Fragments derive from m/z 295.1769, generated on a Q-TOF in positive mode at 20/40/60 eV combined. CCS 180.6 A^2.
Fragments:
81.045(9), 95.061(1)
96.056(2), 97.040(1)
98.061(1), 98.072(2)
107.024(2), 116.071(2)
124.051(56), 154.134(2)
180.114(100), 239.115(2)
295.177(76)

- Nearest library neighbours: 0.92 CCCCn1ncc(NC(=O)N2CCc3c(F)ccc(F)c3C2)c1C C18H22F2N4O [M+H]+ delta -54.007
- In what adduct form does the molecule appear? [M+H]+
- Enter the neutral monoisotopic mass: 294.1692
- Formula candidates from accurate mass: C14H22N4O3 (+1.5 ppm), C14H30O2S2 (+3.1 ppm), C13H27ClN2O3 (-4.7 ppm); 14 CHNOPSFCl formulas within 10 ppm
- Molecular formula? C14H22N4O3
- Structure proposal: CCCCn1ncc(NC(=O)NC2CC(C(=O)O)C2)c1C
- Chemical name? (1r,3r)-3-{[(1-butyl-5-methyl-1H-pyrazol-4-yl)carbamoyl]amino}cyclobutane-1-carboxylic acid
